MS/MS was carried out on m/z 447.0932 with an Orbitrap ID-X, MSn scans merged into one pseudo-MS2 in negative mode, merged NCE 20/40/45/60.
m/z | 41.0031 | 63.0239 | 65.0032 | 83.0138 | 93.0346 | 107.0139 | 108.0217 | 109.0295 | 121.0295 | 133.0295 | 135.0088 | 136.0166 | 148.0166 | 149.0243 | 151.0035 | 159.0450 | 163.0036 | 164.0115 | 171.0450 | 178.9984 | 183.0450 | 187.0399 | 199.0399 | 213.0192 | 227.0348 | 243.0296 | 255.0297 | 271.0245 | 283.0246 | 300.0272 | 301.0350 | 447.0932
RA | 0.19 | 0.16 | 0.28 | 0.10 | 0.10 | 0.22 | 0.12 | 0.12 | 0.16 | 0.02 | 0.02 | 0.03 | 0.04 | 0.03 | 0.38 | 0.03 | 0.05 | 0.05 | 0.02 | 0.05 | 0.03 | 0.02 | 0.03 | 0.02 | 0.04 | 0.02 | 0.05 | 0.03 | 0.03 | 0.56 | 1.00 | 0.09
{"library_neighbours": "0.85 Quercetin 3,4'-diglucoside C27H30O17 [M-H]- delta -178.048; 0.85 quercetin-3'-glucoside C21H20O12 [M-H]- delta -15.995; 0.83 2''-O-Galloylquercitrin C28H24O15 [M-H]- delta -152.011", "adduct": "[M-H]-", "candidate_formulas": "C21H20O11 (-0.2 ppm), C16H24Cl2F6O3 (-0.4 ppm), C18H20N6O4S2 (+3.9 ppm), C15H22ClN6O6P (-5.0 ppm); 167 CHNOPSFCl formulas within 5 ppm", "formula": "C21H20O11", "neutral_losses": "C6H10O4 (an anhydro-deoxyhexose) to 301.0350", "diagnostic_ions": "151.0035 = flavonoid A-ring RDA ion (1,3A-)", "rdbe": "12", "class": "Phenylpropanoids and polyketides / Flavonoids", "groups": "phenol; alcohol; glycoside; benzene ring", "name": "Vincetoxicoside B", "smiles": "c12c(O)cc(OC3OC(C)C(O)C(O)C3O)cc1oc(-c1ccc(O)c(O)c1)c(O)c2=O"}
